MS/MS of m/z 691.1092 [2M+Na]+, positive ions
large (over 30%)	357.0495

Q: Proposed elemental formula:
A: C13H13F3N2O3S
Q: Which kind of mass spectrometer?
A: Bruker timsTOF Pro 2
Q: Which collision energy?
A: 40 eV
Q: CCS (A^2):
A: 231.0
